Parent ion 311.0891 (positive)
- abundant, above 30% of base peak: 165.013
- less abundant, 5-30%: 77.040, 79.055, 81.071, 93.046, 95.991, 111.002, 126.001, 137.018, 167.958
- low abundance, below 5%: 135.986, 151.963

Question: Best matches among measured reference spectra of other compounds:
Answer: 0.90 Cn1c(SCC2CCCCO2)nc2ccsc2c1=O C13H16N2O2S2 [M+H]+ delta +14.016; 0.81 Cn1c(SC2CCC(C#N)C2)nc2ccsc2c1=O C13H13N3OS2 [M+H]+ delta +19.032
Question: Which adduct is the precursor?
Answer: [M+H]+
Question: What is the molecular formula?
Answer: C14H18N2O2S2
Question: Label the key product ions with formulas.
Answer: 167.958 C6H2NOS2+; 165.013 C7H5N2OS+; 137.018 C6H5N2S+; 135.986 C6H2NOS+; 81.071 C6H9+; 79.055 C6H7+; 77.040 C6H5+
Question: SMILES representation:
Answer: COCC1(CSc2nc3ccsc3c(=O)n2C)CCC1
Question: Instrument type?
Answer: Bruker timsTOF Pro 2
Question: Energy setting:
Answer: 60 eV
Question: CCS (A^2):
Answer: 165.7
